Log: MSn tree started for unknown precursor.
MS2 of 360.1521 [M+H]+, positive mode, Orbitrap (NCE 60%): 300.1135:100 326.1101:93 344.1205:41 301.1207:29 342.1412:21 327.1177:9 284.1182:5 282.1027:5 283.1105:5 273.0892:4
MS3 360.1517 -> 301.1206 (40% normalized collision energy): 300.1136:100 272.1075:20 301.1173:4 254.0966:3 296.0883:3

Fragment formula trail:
C20H19BN3O3+ -(CH4BO2)-> C19H15N3O+
Which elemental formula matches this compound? C20H18BN3O3
Top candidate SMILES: COc1c(B(O)O)cccc1-c1nc2ccc3[nH]ncc3c2c2c1CCC2
